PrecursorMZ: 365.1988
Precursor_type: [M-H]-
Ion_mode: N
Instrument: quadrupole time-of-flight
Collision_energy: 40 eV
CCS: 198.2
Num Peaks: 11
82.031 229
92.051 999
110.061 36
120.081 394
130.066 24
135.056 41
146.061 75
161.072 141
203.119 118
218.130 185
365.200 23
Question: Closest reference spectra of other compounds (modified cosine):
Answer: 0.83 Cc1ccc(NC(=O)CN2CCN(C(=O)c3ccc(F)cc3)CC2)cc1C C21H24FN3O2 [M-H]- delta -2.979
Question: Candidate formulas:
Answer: C18H35FO2S2 (-0.5 ppm), C21H26N4O2 (+1.4 ppm), C20H30O6 (+5.0 ppm), C15H31ClN4O4 (+7.4 ppm), C17H22N10 (+8.7 ppm); 42 CHNOPSFCl formulas within 10 ppm
Question: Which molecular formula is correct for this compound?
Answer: C21H26N4O2
Question: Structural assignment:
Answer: Cc1ccc(C(=O)N2CCN(CC(=O)Nc3c(C)cccc3C)CC2)cn1
